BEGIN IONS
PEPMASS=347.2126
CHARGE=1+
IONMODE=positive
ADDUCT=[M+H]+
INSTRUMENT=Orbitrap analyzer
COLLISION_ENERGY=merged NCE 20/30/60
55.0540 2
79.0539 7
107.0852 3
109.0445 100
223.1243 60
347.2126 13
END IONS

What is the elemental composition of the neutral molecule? C20H27FN2O2. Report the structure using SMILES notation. O=C(CCC1CCCC1)NCC1CC(=O)N(Cc2ccc(F)cc2)C1.
